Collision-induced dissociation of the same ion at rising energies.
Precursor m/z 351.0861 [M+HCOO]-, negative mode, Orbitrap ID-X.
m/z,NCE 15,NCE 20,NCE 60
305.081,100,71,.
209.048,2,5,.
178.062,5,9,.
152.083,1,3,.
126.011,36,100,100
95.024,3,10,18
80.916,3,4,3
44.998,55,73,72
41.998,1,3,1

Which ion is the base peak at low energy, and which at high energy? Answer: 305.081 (C14H14ClN4O2-) and 126.011 (C6H5ClN-), respectively.
1. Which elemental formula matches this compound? C14H15ClN4O2
2. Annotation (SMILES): O=C(NCCCn1ncccc1=O)Nc1ccc(Cl)cc1
